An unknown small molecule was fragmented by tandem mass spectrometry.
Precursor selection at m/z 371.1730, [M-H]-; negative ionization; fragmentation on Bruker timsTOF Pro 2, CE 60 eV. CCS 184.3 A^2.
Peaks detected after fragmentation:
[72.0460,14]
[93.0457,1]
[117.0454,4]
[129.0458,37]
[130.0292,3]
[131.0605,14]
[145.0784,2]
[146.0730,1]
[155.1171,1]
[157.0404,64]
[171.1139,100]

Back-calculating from [M-H]-, 371.1730 + 1.0073 yields a neutral mass of 372.1803 Da.
Formula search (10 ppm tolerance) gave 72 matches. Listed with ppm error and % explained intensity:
C12H24N10O2S -0.4 ppm, 100%
C19H24N4O4 +1.4 ppm, 100%
C13H25N8O3P +4.2 ppm, 100%
C17H21FN8O -5.3 ppm, 100%
Tied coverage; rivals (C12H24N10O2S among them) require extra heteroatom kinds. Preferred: C19H24N4O4, +1.4 ppm, RDBE 10.
Fragment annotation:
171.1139 C8H15N2O2-, loss of C11H8N2O2
157.0404 C9H5N2O-, loss of C10H18N2O3
131.0605 C8H7N2-, loss of C11H16N2O4
129.0458 C8H5N2-, loss of C11H18N2O4
117.0454 C7H5N2-, loss of C12H18N2O4
72.0460 C3H6NO-, loss of C16H17N3O3
What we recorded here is 2-{N-[1-(2-{imidazo[1,2-a]pyridin-2-yl}acetyl)azepan-4-yl]acetamido}acetic acid, with formula C19H24N4O4 and SMILES CC(=O)N(CC(=O)O)C1CCCN(C(=O)Cc2cn3ccccc3n2)CC1.
